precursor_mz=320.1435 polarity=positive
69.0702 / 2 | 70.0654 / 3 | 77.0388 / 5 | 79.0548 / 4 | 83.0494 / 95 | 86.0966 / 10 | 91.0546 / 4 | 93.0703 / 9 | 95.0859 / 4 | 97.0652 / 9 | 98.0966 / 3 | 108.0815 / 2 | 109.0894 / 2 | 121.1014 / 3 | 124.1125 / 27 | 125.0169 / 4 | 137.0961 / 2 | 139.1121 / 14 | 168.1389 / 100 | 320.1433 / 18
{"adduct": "[M+H]+", "formula": "C16H21N3O2S", "fragments": "168.1389 C10H18NO+; 139.1121 C9H15O+; 124.1125 C8H14N+; 97.0652 C6H9O+; 93.0703 C7H9+; 86.0966 C5H12N+; 83.0494 C5H7O+; 77.0388 C6H5+", "name": "8,8-dimethyl-N-{[3-(thiophen-3-yl)-1,2,4-oxadiazol-5-yl]methyl}-2-oxabicyclo[4.2.0]octan-7-amine", "smiles": "c1sccc1-c1noc(CNC2C3CCCOC3C2(C)C)n1", "instrument": "Bruker timsTOF Pro 2", "collision_energy": "stepped 20/40/60 eV", "ccs": "178.3"}
